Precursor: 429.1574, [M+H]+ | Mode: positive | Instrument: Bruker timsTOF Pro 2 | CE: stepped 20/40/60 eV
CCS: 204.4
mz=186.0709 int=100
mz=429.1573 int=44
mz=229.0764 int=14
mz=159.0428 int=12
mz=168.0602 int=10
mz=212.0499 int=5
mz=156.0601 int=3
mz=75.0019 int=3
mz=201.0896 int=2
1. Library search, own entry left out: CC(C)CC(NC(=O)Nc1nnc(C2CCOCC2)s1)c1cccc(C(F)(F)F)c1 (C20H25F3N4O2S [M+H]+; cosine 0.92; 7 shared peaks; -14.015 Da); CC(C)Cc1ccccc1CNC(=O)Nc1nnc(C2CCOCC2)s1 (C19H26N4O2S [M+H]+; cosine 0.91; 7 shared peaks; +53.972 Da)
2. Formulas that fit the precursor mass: C19H23F3N4O2S (+1.7 ppm), C10H27ClF2N8O4S (-7.3 ppm), C12H25ClN8O7 (-7.8 ppm); 205 CHNOPSFCl formulas within 10 ppm
3. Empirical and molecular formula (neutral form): C19H23F3N4O2S
4. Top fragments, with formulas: 159.0428 C8H6F3+
5. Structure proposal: C1CC(c2nnc(NC(=O)NC(CCC)c3cccc(C(F)(F)F)c3)s2)CCO1
